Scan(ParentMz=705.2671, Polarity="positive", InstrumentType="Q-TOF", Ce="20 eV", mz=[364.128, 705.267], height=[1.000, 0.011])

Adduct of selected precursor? [2M+Na]+. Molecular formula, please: C18H19N3O4. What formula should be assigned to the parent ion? C36H38N6NaO8+. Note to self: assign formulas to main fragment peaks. 364.128 C18H19N3NaO4+.
